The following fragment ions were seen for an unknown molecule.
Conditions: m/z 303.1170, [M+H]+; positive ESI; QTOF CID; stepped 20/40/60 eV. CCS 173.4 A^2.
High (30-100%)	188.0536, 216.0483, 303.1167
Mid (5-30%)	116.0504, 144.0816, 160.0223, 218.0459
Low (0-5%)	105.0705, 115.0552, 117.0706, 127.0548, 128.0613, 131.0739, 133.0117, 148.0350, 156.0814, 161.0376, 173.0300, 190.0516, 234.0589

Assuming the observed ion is [M+H]+, M is 303.1170 - 1.0073 = 302.1097 Da.
Only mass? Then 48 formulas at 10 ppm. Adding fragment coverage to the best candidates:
C7H20FN6O2PS +2.4 ppm, 96%
C16H18N2O2S +2.7 ppm, 96%
C9H15FN8OS +7.8 ppm, 97%
Equal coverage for C16H18N2O2S and C9H15FN8OS in the MS/MS; the formula we report is C16H18N2O2S (+2.7 ppm, RDBE 9).
Peak-by-peak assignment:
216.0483 C12H10NOS+, loss of morpholine (C4H9NO)
188.0536 C11H10NS+, loss of C5H9NO2
160.0223 C9H6NS+, loss of C7H13NO2
Best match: CCc1ccc(-c2nc(C(=O)N3CCOCC3)cs2)cc1 [C16H18N2O2S]
